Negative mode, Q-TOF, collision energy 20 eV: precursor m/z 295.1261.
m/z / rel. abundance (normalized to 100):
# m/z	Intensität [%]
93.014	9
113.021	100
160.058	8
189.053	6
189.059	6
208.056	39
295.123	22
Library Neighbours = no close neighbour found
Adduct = [M-H]-
Candidate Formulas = C15H18F2N2O2 (-0.9 ppm), C10H24N4O2S2 (-2.3 ppm), C21H16N2 (+6.8 ppm), C15H21FN2OS (-8.4 ppm), C13H26ClO3P (+8.7 ppm); 27 CHNOPSFCl formulas within 10 ppm
Formula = C15H18F2N2O2
Fragments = 189.059 C11H8FNO-; 113.021 C6H3F2-; 93.014 C6H2F-
Groups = urea, benzene ring, morpholine, aryl fluoride
Smiles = O=C(NC(c1cc(F)ccc1F)C1CC1)N1CCOCC1
Name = N-[cyclopropyl(2,5-difluorophenyl)methyl]morpholine-4-carboxamide
